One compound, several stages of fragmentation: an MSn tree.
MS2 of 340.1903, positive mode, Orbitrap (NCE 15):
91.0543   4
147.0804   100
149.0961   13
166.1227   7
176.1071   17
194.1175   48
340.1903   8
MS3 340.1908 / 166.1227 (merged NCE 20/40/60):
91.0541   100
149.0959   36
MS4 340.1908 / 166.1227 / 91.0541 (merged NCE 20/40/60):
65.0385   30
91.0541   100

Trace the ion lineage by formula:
C21H26NO3+, minus C11H10O2 gives C10H16NO+, minus C3H9NO gives C7H7+
1. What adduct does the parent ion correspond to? [M+H]+
2. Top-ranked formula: C21H25NO3
3. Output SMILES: CC(O)(CCc1ccccc1)C(=O)NC1CCCOc2ccccc21
